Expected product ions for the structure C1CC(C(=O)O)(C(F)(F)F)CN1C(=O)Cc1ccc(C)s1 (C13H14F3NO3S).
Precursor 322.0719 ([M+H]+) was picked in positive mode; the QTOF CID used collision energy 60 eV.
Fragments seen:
{77.0202, 7%} "C3H3F2+"
{77.0393, 13%}
{78.0466, 8%}
{89.0204, 6%} "C4H3F2+"
{91.0358, 8%} "C4H5F2+"
{98.0407, 12%}
{109.0266, 8%} "C4H4F3+"
{111.0267, 100%} "C6H7S+"
{116.0310, 4%} "C5H4F2N+"
{118.0468, 16%} "C5H6F2N+"
{138.0524, 4%} "C5H7F3N+"
{146.0421, 20%}
